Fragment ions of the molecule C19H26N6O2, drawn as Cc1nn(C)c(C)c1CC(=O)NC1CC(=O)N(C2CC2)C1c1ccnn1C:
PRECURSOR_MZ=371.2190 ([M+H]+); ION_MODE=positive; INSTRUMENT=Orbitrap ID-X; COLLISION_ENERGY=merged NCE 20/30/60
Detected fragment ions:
56.0492 5 C3H6N+
94.0647 3 C6H8N+
95.0600 3 C5H7N2+
119.0599 4 C7H7N2+
121.0756 5 C7H9N2+
123.0914 100 C7H11N2+
138.1023 3 C7H12N3+
151.0864 11 C8H11N2O+
164.0817 7 C8H10N3O+
168.1130 8 C8H14N3O+
176.1181 10 C10H14N3+
204.1130 18 C11H14N3O+
221.1397 17 C11H17N4O+
289.1660 6 C15H21N4O2+
314.1609 15 C16H20N5O2+
371.2181 27 C19H27N6O2+
